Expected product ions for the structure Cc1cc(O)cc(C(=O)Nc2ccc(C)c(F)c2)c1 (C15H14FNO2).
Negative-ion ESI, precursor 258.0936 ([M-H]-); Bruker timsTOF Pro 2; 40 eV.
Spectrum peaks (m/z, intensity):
Big peaks [above 30% of base peak] | 107.051
Mid-size peaks [5-30%] | 92.027 106.042 124.057 215.088
Small peaks [below 5%] | 150.037 258.094
